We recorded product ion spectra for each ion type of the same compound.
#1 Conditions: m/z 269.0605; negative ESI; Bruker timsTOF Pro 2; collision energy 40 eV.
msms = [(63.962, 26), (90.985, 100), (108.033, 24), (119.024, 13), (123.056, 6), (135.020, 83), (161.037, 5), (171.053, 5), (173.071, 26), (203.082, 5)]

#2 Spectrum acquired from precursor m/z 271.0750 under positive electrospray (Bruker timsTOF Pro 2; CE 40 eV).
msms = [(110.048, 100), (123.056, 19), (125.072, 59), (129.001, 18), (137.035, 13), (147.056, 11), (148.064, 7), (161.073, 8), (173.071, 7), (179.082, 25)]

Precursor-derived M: 270.0678 from 269.0605 as [M-H]-, 270.0677 from 271.0750 as [M+H]+.
1. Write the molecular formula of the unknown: C11H14N2O4S
2. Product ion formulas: from the [M-H]- precursor, 173.071 C10H9N2O-; 135.020 C6H3N2O2-; 108.033 C5H4N2O-; 90.985 C2H3O2S-; 63.962 O2S-
3. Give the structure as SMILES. COc1ncccc1NC(=O)C1CCS(=O)(=O)C1
